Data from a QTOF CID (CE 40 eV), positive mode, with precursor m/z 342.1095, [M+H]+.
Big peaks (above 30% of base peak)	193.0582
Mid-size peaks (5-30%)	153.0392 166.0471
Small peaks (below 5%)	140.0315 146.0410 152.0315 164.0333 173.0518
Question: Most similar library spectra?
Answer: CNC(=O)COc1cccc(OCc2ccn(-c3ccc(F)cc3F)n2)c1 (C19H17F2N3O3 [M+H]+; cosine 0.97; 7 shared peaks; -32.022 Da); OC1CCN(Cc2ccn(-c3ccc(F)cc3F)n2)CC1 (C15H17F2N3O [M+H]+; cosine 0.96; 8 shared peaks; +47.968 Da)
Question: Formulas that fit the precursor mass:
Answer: C15H17F2N3O2S (+3.7 ppm), C16H16N5O2P (-5.7 ppm), C8H14F3N9OS (+8.2 ppm); 75 CHNOPSFCl formulas within 10 ppm
Question: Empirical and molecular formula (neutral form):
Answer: C15H17F2N3O2S
Question: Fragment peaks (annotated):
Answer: 193.0582 C10H7F2N2+
Question: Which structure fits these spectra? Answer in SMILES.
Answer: CC1CN(Cc2ccn(-c3ccc(F)cc3F)n2)CCS1(=O)=O
